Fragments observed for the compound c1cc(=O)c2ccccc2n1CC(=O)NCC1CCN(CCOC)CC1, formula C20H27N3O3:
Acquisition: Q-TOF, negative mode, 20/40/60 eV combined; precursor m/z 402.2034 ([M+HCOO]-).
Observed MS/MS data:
128.050 = 14 (C9H6N-) / 130.065 = 11 (C9H8N-) / 144.044 = 10 (C9H6NO-) / 158.062 = 100 (C10H8NO-) / 158.067 = 15 / 356.196 = 72 (C20H26N3O3-)
